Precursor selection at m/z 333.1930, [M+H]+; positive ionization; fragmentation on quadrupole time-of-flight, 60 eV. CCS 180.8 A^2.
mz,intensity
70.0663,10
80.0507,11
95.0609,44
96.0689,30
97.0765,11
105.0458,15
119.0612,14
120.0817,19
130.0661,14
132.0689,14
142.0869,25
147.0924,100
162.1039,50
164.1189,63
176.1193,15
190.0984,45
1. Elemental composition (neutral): C17H24N4O3
2. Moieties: amide; methoxy; aniline nitrogen; carbamate; pyridine; piperidine; pyrrolidine
3. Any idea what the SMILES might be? COC(=O)N1CCCC(C(=O)Nc2ccc(N3CCCC3)cn2)C1
